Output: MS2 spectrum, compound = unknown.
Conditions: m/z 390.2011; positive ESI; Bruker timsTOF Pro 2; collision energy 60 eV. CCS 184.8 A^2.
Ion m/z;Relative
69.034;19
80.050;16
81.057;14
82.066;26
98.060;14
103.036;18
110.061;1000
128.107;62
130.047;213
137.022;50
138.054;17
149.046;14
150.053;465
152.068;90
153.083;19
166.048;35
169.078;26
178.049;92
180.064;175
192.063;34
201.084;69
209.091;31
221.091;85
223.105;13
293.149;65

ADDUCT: [M+H]+
NEUTRAL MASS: 389.1926
PRECURSOR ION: C18H27F3N3O3+
FRAGMENTS: 180.064 C7H9F3NO+; 178.049 C7H7F3NO+; 152.068 C6H9F3N+; 150.053 C6H7F3N+; 130.047 C6H6F2N+
FORMULA: C18H26F3N3O3
RDBE: 6
GROUPS: amide; tertiary amine; morpholine; pyrrolidine; trifluoromethyl
SMILES: Cc1nc(CN2CC(C(=O)N3CCOCC3(C)C)C(C(F)(F)F)C2)oc1C
